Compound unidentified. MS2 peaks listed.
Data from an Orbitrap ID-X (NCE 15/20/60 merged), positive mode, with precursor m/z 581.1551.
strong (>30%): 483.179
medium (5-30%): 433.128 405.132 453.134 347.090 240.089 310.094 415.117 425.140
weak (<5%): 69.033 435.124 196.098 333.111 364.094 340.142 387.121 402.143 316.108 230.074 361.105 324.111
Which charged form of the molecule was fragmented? [M+H]+
What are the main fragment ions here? 483.179 C23H24FN6O5+; 333.111 C14H14FN6O3+; 69.033 C4H5O+
Fragment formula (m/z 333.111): C14H14FN6O3+
Name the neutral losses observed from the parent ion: H3O4P (phosphoric acid) to 483.179
Suggest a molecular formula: C23H26FN6O9P
Annotated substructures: lactam; methoxy; aniline nitrogen; phosphate; benzene ring; pyridine; pyrimidine
Which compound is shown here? Fostamatinib
SMILES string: COc1cc(Nc2ncc(F)c(Nc3ccc4c(n3)N(COP(=O)(O)O)C(=O)C(C)(C)O4)n2)cc(OC)c1OC
